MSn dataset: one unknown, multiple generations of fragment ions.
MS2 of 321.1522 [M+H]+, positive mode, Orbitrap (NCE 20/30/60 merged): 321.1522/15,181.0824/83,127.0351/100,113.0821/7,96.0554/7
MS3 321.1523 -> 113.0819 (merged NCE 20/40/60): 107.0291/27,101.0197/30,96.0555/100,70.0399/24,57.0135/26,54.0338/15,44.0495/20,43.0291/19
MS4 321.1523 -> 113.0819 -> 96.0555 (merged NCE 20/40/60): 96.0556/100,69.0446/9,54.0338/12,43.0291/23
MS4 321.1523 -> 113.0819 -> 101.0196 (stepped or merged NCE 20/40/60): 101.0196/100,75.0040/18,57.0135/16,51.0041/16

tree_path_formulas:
C16H19F2N4O+ -(C12H10F2O)-> C4H9N4+ -(H3N)-> C4H6N3+
Formula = C16H18F2N4O
Smiles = CC(NC(=O)C1(c2ccc(F)cc2F)CCCC1)c1ncn[nH]1
